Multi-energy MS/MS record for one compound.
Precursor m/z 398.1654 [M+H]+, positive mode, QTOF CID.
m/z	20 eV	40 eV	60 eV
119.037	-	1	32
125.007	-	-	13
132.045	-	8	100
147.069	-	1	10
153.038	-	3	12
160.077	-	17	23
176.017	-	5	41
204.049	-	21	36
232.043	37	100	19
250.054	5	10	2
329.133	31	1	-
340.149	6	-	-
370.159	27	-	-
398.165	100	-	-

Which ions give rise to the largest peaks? 329.133 C18H21N2O2S+; 232.043 C12H10NO2S+; 204.049 C11H10NOS+; 176.017 C9H6NOS+
Empirical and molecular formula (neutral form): C20H23N5O2S
Suggested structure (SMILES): CCOc1ccc(-c2nc(C(=O)N3CCCC(Cn4ccnn4)C3)cs2)cc1
